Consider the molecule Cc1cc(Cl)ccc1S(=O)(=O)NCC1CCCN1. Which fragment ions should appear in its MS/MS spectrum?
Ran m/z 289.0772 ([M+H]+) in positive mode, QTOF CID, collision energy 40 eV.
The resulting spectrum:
mz,intensity
70.0666,6
82.0660,7
84.0819,95
89.0393,6
99.0005,5
125.0164,100
188.9774,8
289.0786,3
CCS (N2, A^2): 166.7
